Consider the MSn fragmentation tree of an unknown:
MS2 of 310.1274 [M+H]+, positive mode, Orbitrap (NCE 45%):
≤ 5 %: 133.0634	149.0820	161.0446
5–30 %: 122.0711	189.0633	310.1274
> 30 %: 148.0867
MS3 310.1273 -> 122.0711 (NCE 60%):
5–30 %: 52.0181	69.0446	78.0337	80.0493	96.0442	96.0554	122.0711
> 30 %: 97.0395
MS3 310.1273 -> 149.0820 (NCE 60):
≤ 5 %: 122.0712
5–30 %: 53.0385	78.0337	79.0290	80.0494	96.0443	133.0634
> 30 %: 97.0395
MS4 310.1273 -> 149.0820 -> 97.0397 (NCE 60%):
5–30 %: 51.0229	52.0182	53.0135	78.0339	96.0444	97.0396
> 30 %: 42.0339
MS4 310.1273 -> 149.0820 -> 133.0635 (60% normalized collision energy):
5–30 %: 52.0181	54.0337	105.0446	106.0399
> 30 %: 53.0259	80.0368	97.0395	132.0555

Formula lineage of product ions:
C14H15F3N5+ -(C8H7F3N2)-> C6H8N3+
C14H15F3N5+ -(C7H6F3N)-> C7H9N4+ -(H2N)-> C7H7N3+
1. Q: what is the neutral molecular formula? C14H14F3N5
2. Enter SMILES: FC(F)(F)c1cc(N2CCN(c3ncccn3)CC2)ccn1
3. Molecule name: 2-{4-[2-(trifluoromethyl)pyridin-4-yl]piperazin-1-yl}pyrimidine
